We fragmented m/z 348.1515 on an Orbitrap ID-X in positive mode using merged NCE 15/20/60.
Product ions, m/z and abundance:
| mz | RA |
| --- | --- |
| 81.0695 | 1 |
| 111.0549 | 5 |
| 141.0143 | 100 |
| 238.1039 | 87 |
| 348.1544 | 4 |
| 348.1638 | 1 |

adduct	[M+H]+
formula	C18H19F2N3O2
smiles	Cc1ccc(OCC2CCN(C(=O)c3ccc(F)cc3F)CC2)nn1
